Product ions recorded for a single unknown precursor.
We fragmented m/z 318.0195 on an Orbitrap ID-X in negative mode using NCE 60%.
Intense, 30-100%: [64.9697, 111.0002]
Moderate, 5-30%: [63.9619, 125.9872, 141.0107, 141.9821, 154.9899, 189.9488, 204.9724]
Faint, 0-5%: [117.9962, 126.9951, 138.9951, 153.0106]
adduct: [M-H]-
formula: C12H14ClNO5S
smiles: C=CCN(CC(=O)O)S(=O)(=O)c1ccc(OC)c(Cl)c1
name: 2-[N-(prop-2-en-1-yl)-3-chloro-4-methoxybenzenesulfonamido]acetic acid
